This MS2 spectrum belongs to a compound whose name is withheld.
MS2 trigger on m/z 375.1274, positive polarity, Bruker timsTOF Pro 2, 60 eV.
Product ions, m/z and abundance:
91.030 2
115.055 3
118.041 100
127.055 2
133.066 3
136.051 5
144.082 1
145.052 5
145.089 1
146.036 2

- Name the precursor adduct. [M+H]+
- Elemental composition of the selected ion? C18H17F2N4O3+
- Predicted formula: C18H16F2N4O3
- Double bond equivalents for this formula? 12
- Best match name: 2-[4-(difluoromethoxy)phenyl]-4-{3H-imidazo[4,5-b]pyridine-5-carbonyl}morpholine
- Report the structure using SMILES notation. O=C(c1ccc2nc[nH]c2n1)N1CCOC(c2ccc(OC(F)F)cc2)C1
